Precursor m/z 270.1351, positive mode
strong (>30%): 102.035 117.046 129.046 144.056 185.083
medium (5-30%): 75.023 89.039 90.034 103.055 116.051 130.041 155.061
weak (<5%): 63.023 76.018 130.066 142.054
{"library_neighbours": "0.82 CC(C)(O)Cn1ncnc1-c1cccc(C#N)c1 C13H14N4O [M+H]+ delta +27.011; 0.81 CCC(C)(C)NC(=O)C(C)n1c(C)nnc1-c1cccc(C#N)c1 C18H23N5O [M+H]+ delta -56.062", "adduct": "[M+H]+", "formula": "C14H15N5O", "groups": "amide, nitrile, benzene ring", "smiles": "n1nc(-c2cccc(C#N)c2)n(C(CC)C(N)=O)c1C", "instrument": "Bruker timsTOF Pro 2", "collision_energy": "60 eV", "ccs": "169.6"}
